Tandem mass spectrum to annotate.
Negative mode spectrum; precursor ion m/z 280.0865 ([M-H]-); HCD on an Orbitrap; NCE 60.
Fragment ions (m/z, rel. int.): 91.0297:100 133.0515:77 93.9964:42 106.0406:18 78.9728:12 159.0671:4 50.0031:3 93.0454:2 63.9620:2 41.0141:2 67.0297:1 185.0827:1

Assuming [M-H]-, what neutral mass results? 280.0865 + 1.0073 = 281.0938 Da.
5 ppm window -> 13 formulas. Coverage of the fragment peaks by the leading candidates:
C11H15N5O2S -3.1 ppm, 100%
C9H9F2N9 -4.0 ppm, 79%
C11H12FN5O3 +4.8 ppm, 79%
C11H15N5O2S accounts for m/z 93.9964 as CH4NO2S-, something the runner-up C9H9F2N9 cannot do.
C11H15N5O2S explains the most fragment signal, so it is taken as the formula (-3.1 ppm, 7 rings plus double bonds).
Top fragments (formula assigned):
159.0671 C8H7N4-, loss of C3H7NO2S
133.0515 C6H5N4-, loss of C5H9NO2S
93.9964 CH4NO2S-, loss of C10H10N4
78.9728 HNO2S-, loss of C11H13N4
Conclusion: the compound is CS(=O)(=O)NC1CC(Nc2ncnc3[nH]ccc23)C1, formula C11H15N5O2S.
